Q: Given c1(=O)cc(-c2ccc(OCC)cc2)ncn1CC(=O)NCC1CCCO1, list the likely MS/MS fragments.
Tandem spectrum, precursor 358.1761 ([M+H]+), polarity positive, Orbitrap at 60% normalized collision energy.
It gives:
strong: 55.0177 | medium: 135.0803, 217.0973, 229.0975, 189.0658, 44.0494, 148.0755, 119.0489
